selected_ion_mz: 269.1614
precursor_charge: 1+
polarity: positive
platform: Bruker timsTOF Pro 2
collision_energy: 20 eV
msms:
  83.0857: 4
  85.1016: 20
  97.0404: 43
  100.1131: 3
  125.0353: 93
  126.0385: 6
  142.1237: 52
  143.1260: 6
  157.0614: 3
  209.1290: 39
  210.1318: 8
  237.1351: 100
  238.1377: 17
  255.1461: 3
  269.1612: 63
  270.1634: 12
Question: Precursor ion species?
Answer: [M+H]+
Question: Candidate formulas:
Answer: C9H21FN4O4 (-2.1 ppm), C12H20N4O3 (+2.2 ppm), C11H25ClN2O3 (-4.6 ppm), C12H20F4N2 (-8.0 ppm); 10 CHNOPSFCl formulas within 10 ppm
Question: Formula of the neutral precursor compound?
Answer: C12H20N4O3
Question: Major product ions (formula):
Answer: 237.1351 C11H17N4O2+; 142.1237 C8H16NO+; 125.0353 C5H5N2O2+; 85.1016 C6H13+; 83.0857 C6H11+
Question: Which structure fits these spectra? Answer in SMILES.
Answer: COC(=O)c1cn(CC(=O)NC(C)C(C)(C)C)nn1
Question: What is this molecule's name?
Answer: methyl 1-{[(3,3-dimethylbutan-2-yl)carbamoyl]methyl}-1H-1,2,3-triazole-4-carboxylate
